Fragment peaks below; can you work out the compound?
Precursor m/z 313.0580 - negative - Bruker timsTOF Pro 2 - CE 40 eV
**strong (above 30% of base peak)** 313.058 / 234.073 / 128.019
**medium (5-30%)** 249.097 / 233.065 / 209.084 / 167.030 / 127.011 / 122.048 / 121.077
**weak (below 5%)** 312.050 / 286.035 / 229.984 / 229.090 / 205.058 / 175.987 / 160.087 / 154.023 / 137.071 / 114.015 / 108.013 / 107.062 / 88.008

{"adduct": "[M-H]-", "formula": "C12H12F2N4O2S", "rdbe": "8", "groups": "aniline nitrogen, sulfonamide, pyridine, pyrazole, aryl fluoride", "smiles": "Cn1nc(C2CC2)cc1S(=O)(=O)Nc1cc(F)nc(F)c1"}
